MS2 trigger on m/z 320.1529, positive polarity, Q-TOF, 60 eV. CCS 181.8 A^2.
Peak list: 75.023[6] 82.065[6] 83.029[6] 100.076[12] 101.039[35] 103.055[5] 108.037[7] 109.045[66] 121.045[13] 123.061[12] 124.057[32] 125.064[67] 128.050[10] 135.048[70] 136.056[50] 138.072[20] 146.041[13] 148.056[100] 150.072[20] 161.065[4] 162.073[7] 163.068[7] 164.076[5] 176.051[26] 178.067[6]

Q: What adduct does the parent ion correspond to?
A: [M+H]+
Q: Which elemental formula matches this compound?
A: C15H18FN5O2
Q: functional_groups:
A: amide; secondary amine; benzene ring; morpholine; aryl fluoride
Q: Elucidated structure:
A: Cc1cc(F)ccc1-n1cc(C(=O)NCC2CNCCO2)nn1
